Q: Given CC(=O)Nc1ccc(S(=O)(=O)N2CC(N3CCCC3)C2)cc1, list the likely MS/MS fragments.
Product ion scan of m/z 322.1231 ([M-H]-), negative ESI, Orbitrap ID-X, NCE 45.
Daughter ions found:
77.965 7 NO2S-
79.957 8 O3S-
94.029 5
122.024 13
133.053 63 C8H7NO-
134.061 3 C8H8NO-
136.040 3
149.047 100
161.071 4
197.014 61 C8H7NO3S-
198.022 7 C8H8NO3S-
225.033 58 C9H9N2O3S-
322.122 33 C15H20N3O3S-
